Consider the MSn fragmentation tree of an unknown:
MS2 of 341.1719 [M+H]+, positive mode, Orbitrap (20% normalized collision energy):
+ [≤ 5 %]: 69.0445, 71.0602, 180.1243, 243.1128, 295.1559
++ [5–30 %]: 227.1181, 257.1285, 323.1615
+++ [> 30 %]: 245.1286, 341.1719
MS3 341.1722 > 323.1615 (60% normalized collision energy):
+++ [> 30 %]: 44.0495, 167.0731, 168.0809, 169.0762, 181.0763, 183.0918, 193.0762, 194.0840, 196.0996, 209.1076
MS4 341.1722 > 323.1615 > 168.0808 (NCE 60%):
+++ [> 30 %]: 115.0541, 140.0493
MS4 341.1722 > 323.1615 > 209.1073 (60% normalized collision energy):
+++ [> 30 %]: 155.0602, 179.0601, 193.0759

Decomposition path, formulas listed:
C17H21N6O2+ -(H2O)-> C17H19N6O+ -(C5H9N5O)-> C12H10N+
C17H21N6O2+ -(H2O)-> C17H19N6O+ -(C3H6N4O)-> C14H13N2+
Formula	C17H20N6O2
Smiles	c1cc(C(=O)O)cc2c(C3CCN(Cc4nnn(C)n4)CC3)c[nH]c12
